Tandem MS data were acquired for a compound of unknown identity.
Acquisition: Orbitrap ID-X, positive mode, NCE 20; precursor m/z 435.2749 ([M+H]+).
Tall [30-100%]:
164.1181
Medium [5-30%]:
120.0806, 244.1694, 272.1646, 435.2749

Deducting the [M+H]+ adduct from the precursor gives 435.2749 - 1.0073 = 434.2676 Da.
Q: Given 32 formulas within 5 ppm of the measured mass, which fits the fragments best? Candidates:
C21H35ClN8 +0.7 ppm, 100%
C26H34N4O2 -1.3 ppm, 100%
C19H34N10S -2.9 ppm, 100%
C23H35FN4O3 -3.9 ppm, 100%
NOTE: C26H34N4O2 and C21H35ClN8 tie on coverage -> reporting C26H34N4O2 (-1.3 ppm, RDBE 12)
So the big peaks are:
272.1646 C17H22NO2+, loss of C9H13N3
244.1694 C16H22NO+, loss of C10H13N3O
164.1181 C9H14N3+, loss of C17H21NO2
120.0806 C8H10N+, loss of C18H25N3O2; phenylalanine immonium
Rough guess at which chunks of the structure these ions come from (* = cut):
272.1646 *C(=O)C(Cc1ccccc1)NC(=O)CC1CCCCC1
244.1694 *C(Cc1ccccc1)NC(=O)CC1CCCCC1
164.1181 *N1CCN(c2ccccn2)CC1
120.0806 *NC(*)Cc1ccccc1
Everything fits 2-CYCLOHEXYL-N-{1-OXO-3-PHENYL-1-[4-(PYRIDIN-2-YL)PIPERAZIN-1-YL]PROPAN-2-YL}ACETAMIDE, C26H34N4O2, SMILES C(=O)(C(Cc1ccccc1)NC(=O)CC1CCCCC1)N1CCN(c2ccccn2)CC1.
